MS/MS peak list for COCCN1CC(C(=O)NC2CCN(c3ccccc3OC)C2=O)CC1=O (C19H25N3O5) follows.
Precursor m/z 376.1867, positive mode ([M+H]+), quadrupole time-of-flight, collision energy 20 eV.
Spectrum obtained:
Mz = 88.0763, height = 8, id = C4H10NO+
Mz = 136.0766, height = 6, id = C8H10NO+
Mz = 190.0863, height = 16, id = C11H12NO2+
Mz = 207.1132, height = 27, id = C11H15N2O2+
Mz = 289.1186, height = 58, id = C15H17N2O4+
Mz = 344.1607, height = 58, id = C18H22N3O4+
Mz = 358.1771, height = 7, id = C19H24N3O4+
Mz = 376.1870, height = 100, id = C19H26N3O5+
Ion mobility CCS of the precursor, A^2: 184.7
